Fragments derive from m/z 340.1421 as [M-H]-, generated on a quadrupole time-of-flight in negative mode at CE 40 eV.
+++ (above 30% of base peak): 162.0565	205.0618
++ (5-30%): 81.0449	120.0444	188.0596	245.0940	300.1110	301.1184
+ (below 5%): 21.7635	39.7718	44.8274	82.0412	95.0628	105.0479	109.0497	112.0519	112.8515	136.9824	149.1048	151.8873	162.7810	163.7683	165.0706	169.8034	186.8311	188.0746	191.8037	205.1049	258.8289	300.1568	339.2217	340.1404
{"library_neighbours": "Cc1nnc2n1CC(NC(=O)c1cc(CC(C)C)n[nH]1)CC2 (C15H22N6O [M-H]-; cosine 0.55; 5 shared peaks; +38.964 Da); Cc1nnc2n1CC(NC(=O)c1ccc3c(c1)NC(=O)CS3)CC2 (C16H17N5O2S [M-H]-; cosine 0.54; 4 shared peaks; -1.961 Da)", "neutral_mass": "341.1488", "formula": "C17H19N5O3", "smiles": "Cc1nnc(CNC(=O)c2ccc3c(c2)N(C)C(=O)CO3)n1C1CC1"}
